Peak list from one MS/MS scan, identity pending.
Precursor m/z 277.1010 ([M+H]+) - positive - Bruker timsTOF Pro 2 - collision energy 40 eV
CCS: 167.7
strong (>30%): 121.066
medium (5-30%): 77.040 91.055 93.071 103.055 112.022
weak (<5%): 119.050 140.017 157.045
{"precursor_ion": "C14H17N2O2S+", "fragments": "140.017 C6H6NOS+; 121.066 C8H9O+; 112.022 C5H6NS+; 103.055 C8H7+; 93.071 C7H9+; 91.055 C7H7+; 77.040 C6H5+", "formula": "C14H16N2O2S", "rdbe": "8", "groups": "amide; furan; thiazole", "smiles": "Cc1nc(CC(=O)NC2CCCc3occc32)cs1"}
